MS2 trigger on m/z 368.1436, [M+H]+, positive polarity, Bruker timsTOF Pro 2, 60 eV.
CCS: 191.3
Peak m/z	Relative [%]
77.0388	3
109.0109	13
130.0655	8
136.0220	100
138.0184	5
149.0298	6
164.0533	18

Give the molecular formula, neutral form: C20H21N3O2S. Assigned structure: CC(=O)N1CCc2cc(NC(=O)CN3CCSc4ccccc43)ccc21.
